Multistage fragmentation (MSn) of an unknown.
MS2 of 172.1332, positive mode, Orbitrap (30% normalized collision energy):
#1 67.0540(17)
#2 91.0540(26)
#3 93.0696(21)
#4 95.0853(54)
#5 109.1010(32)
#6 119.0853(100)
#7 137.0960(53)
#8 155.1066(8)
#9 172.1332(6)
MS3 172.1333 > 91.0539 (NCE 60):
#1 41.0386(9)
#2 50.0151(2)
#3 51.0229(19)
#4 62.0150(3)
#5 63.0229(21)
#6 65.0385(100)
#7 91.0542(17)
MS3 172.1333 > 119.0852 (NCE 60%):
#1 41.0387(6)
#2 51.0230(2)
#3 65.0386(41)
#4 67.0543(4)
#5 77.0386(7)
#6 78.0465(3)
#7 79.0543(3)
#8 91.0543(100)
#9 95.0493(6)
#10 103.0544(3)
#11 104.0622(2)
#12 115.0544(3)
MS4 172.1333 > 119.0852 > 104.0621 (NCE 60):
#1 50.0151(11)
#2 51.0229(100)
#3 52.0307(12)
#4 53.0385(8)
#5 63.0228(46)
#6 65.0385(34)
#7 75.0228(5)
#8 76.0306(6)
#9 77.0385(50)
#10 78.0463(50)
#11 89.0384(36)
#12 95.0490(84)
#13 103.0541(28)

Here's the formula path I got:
C9H18NO2+ -(C2H11NO2)-> C7H7+
C9H18NO2+ -(H7NO2)-> C9H11+ -(CH3)-> C8H8+
adduct	[M+H]+
formula	C9H17NO2
smiles	O=C(O)CCC1CCCCC1N
